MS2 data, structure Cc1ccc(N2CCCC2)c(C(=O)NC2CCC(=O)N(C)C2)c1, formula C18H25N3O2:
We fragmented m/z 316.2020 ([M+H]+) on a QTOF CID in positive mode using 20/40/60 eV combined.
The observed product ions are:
- 128.0628, 0.07
- 143.0839, 0.04
- 144.0826, 0.02
- 146.0610, 0.02
- 153.0703, 0.02
- 154.0662, 0.16
- 155.0736, 0.23
- 168.0815, 0.03
- 169.0894, 0.02
- 170.0972, 0.38
- 188.1082, 1.00
- 316.2023, 0.36
